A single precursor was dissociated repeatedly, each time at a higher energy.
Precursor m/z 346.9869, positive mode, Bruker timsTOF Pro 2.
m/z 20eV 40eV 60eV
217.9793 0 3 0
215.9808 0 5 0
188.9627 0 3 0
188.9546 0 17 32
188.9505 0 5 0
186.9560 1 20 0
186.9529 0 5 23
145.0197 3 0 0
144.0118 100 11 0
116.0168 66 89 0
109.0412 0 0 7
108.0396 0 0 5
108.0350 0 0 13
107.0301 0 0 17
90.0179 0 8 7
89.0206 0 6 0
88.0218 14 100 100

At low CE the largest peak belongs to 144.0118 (C5H6NO2S+); by high CE, 88.0218 (C3H6NS+) is largest.
Precursor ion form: [M+H]+. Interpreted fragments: 186.9560 C7H5BrF+, 144.0118 C5H6NO2S+, 116.0168 C4H6NOS+, 107.0301 C7H4F+, 88.0218 C3H6NS+. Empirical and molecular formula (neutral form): C12H12BrFN2O2S. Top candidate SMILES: O=C(CN1CSCC1=O)NCc1cc(F)ccc1Br. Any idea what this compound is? N-[(2-bromo-5-fluorophenyl)methyl]-2-(4-oxo-1,3-thiazolidin-3-yl)acetamide.
